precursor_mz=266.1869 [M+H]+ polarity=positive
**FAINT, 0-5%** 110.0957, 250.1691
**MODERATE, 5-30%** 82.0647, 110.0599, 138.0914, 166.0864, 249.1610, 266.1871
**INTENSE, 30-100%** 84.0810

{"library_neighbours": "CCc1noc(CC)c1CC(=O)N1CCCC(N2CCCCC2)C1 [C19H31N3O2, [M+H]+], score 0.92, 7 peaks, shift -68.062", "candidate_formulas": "C7H23N9S (-0.3 ppm), C11H24FN3O3 (-2.1 ppm), C14H23N3O2 (+2.2 ppm), C13H28ClNO2 (-4.7 ppm), C7H20FN9O (+8.1 ppm); 7 CHNOPSFCl formulas within 10 ppm", "formula": "C14H23N3O2", "fragments": "249.1610 C14H21N2O2+, 166.0864 C9H12NO2+, 138.0914 C8H12NO+, 110.0599 C6H8NO+, 84.0810 C5H10N+", "neutral_losses": "H3N (ammonia) to 249.1610", "rdbe": "5", "smiles": "CCc1noc(CC)c1CC(=O)N1CCCC(N)C1", "instrument": "Bruker timsTOF Pro 2", "collision_energy": "stepped 20/40/60 eV", "ccs": "164.1"}
